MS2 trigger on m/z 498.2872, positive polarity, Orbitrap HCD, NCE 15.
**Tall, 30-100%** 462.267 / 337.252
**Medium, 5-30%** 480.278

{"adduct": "[M+H-H2O]+", "formula": "C26H45NO7S", "smiles": "CC(CCC(=O)NCCS(=O)(=O)O)C1CCC2C3C(O)CC4CC(O)CCC4(C)C3CC(O)C12C", "name": "Taurocholic acid", "reported_from": "Homo sapiens"}
